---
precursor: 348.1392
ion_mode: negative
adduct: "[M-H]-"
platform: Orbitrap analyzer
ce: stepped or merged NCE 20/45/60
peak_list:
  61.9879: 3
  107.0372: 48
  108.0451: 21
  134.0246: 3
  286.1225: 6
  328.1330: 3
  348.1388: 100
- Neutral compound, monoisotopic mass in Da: 349.1478
- Which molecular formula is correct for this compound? C22H20FNO2
- Class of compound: Benzenoids > Benzene and substituted derivatives > Biphenyls and derivatives
- Write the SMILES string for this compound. O=C(CCCc1ccc(-c2ccccc2F)cc1)Nc1ccc(O)cc1
- Best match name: CMPD1
